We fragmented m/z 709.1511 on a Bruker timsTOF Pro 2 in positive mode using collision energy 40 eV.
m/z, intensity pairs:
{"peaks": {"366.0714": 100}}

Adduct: [2M+Na]+
Formula: C11H16F3N3O4S
Rdbe: 4
